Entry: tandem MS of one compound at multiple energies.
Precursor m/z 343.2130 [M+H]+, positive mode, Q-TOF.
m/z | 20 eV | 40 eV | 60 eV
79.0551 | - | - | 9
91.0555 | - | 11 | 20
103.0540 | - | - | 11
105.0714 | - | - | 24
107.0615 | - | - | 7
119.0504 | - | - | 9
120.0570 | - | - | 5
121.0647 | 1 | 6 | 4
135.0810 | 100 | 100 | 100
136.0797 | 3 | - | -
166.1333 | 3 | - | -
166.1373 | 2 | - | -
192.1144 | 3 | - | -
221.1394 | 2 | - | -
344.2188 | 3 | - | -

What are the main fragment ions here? 135.0810 C9H11O+; 105.0714 C8H9+; 103.0540 C8H7+; 91.0555 C7H7+
What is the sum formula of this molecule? C19H26N4O2
Molecular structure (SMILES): COc1ccc(CNC(=O)N2CCC(Cc3cnn(C)c3)C2)cc1C
